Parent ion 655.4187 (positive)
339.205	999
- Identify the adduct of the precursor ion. [2M+Na]+
- Neutral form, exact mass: 316.2151
- State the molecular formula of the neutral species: C19H28N2O2
- MS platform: Bruker timsTOF Pro 2
- Energy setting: 60 eV
- Collision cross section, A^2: 250.1
